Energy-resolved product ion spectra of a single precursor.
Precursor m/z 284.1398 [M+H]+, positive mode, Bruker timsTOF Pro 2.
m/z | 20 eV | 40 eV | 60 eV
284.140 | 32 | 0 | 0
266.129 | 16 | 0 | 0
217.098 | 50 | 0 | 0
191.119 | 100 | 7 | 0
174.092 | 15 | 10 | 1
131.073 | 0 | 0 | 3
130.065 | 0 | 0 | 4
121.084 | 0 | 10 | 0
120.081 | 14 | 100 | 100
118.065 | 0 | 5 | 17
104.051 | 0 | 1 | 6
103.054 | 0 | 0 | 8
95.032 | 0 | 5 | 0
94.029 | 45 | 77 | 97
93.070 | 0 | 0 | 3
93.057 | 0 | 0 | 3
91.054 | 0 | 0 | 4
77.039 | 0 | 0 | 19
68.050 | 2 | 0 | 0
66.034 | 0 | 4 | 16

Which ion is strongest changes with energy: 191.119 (C11H15N2O+) at the low end, 120.081 (C8H10N+) at the high end.
Write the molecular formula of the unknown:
C16H17N3O2
Any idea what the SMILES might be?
CC1CC(NC(=O)c2ccc[nH]2)C(=O)N1c1ccccc1
